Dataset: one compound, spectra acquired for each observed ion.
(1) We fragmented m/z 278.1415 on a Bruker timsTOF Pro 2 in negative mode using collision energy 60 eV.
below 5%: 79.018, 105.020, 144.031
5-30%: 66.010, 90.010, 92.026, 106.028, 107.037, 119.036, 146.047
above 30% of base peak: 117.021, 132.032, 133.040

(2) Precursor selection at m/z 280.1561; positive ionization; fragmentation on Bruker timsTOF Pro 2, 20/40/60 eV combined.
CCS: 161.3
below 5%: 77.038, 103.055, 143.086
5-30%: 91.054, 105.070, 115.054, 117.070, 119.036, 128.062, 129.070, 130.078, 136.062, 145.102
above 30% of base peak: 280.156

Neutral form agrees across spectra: 279.1488 from 278.1415 as [M-H]-; 279.1488 from 280.1561 as [M+H]+.
{"formula": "C16H17N5", "fragments": "from the [M+H]+ precursor, 145.102 C11H13+; 136.062 C5H6N5+; 117.070 C9H9+; 115.054 C9H7+; 91.054 C7H7+", "smiles": "c1nc2ncnc(NCC3CCc4ccccc4C3)c2[nH]1", "name": "N-[(1,2,3,4-tetrahydronaphthalen-2-yl)methyl]-7H-purin-6-amine"}
